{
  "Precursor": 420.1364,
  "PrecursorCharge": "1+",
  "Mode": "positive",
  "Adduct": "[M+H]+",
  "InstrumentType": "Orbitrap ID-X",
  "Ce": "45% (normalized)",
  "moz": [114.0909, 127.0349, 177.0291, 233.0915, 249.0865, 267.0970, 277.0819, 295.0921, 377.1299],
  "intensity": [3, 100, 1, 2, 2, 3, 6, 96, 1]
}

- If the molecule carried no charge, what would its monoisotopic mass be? 419.1293
- Which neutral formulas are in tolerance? C20H19F2N3O5 (-0.4 ppm), C16H23F5NO4P (+1.5 ppm), C16H28Cl2FNO6 (+3.2 ppm), C10H20F3N9O4S (-4.7 ppm); 96 CHNOPSFCl formulas within 5 ppm
- Predicted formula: C20H19F2N3O5
- Ring/double-bond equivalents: 12
- How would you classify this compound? Pyridines and derivatives / Pyridinecarboxylic acids and derivatives
- Can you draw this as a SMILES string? CC1CCOC2Cn3cc(C(=O)NCc4ccc(F)cc4F)c(=O)c(O)c3C(=O)N12
- Name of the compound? Dolutegravir
